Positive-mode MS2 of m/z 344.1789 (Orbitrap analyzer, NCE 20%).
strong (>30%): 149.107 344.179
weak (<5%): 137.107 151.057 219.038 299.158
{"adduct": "[M+H]+", "candidate_formulas": "C19H25N3OS (-0.6 ppm), C13H24F3N3O4 (-0.8 ppm), C15H28ClF2NO3 (-2.8 ppm), C14H20F3N7 (-4.7 ppm); 19 CHNOPSFCl formulas within 5 ppm", "formula": "C19H25N3OS", "smiles": "Cn1nc(CNC(=O)C2(c3cccs3)CCCC2)c2c1CCCC2"}
